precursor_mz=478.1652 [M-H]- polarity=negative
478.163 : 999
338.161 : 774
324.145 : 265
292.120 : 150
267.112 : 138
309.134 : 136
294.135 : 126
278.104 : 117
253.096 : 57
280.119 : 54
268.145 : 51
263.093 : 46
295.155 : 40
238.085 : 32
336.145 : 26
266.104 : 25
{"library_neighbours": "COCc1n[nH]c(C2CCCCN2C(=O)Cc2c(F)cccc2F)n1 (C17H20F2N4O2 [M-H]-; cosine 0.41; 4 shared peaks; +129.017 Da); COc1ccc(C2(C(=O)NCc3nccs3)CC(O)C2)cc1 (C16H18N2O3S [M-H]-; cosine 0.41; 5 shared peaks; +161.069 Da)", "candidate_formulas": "C25H26ClN5O3 (+0.1 ppm), C23H30FN3O3S2 (+2.5 ppm), C23H31ClN3O4P (-3.3 ppm); 127 CHNOPSFCl formulas within 5 ppm", "formula": "C25H26ClN5O3", "groups": "alcohol, aniline nitrogen, benzene ring, pyridine, morpholine, imidazole, aryl chloride", "smiles": "Cc1cc(N2CCOCC2)cc2[nH]c(-c3c(NCC(O)c4cccc(Cl)c4)cc[nH]c3=O)nc12", "instrument": "Orbitrap ID-X, MSn scans merged into one pseudo-MS2", "collision_energy": "merged NCE 20/40/45/60"}
